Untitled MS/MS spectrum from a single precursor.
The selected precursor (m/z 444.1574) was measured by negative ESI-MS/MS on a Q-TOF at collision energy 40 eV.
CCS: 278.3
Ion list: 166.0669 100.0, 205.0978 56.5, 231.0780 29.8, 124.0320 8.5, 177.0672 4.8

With [M+HCOO]- as the ion type, we get M = 444.1574 - 44.9982 = 399.1592.
Accurate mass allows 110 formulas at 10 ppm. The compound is C21H22FN3O4 (-0.6 ppm, 12 rings plus double bonds).
Fragment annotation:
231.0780 C12H11N2O3-, loss of C10H12FNO3
205.0978 C11H13N2O2-, loss of C11H10FNO4
177.0672 C9H9N2O2-, loss of C13H14FNO4
166.0669 C9H9FNO-, loss of C13H14N2O5
Give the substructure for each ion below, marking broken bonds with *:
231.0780 *C(=O)NCC(=O)NC1CCOc2ccccc21
205.0978 *NCC(=O)NC1CCOc2ccccc21
166.0669 *N1CCOc2cc(F)ccc2C1
Taken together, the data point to O=C(CNC(=O)N1CCOc2cc(F)ccc2C1)NC1CCOc2ccccc21 (C21H22FN3O4).
